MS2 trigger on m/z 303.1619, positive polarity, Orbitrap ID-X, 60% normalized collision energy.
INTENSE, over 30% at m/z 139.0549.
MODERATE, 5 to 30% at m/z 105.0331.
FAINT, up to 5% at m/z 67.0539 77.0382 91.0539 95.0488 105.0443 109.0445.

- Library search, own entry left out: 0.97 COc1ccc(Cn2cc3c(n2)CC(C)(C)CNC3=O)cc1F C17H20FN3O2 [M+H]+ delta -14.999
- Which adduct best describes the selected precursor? [M+H]+
- Monoisotopic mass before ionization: 302.1543
- Formula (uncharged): C16H19FN4O
- Identify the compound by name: 2-{4-[(3-fluoro-4-methoxyphenyl)methyl]piperazin-1-yl}pyrimidine
- Report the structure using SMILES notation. COc1ccc(CN2CCN(c3ncccn3)CC2)cc1F
